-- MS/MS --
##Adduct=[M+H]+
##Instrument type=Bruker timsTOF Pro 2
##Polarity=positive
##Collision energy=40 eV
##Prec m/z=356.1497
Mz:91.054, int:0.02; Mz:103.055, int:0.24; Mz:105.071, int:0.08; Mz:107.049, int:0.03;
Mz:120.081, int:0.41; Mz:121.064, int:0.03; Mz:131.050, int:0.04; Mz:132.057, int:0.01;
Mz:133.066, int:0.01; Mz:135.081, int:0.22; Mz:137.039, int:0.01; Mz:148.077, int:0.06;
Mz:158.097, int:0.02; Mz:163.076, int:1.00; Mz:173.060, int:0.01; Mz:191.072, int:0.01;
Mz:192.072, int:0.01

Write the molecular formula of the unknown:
C20H21NO5
Which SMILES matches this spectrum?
COc1ccc2c(c1)CC(C(=O)NCC(C(=O)O)c1ccccc1)CO2
